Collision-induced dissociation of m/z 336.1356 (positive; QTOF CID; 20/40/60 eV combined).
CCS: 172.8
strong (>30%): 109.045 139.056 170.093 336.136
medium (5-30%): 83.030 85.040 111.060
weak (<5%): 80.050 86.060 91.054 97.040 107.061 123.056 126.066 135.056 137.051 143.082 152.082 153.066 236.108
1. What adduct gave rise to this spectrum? [M+H]+
2. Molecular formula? C16H18FN3O4
3. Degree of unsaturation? 9
4. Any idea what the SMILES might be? COc1ccc(F)cc1CC(=O)NC1COCC1Oc1cn[nH]c1
